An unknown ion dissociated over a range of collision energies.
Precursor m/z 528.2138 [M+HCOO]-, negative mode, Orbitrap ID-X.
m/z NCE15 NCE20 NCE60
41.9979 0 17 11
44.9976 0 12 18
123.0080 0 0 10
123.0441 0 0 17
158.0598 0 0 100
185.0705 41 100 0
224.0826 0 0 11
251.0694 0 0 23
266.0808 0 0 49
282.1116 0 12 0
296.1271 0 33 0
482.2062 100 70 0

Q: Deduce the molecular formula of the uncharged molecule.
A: C29H29N3O4
Q: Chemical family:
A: Isoquinolones and derivatives
Q: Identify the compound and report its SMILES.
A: N(CCc1c[nH]c2ccccc12)C(=O)C1c2ccccc2C(=O)N(C)C1c1ccc(OC)c(OC)c1
